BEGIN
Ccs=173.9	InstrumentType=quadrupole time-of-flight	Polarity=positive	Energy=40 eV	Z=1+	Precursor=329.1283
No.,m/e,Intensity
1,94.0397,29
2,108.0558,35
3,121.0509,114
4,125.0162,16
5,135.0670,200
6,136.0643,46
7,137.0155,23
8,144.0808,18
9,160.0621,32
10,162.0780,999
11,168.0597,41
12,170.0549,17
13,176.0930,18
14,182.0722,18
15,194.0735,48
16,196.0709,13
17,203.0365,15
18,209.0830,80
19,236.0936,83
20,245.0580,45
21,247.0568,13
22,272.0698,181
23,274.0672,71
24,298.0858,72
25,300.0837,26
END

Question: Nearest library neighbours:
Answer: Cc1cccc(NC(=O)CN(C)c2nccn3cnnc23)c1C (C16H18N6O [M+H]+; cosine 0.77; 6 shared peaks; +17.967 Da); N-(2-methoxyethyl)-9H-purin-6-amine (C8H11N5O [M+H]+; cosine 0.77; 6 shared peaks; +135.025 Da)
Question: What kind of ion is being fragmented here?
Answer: [M+H]+
Question: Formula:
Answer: C16H17ClN6
Question: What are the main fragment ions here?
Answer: 272.0698 C13H11ClN5+, 162.0780 C7H8N5+, 121.0509 C5H5N4+
Question: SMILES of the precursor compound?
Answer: CN1CCN(c2nccn3cnnc23)CC1c1ccccc1Cl
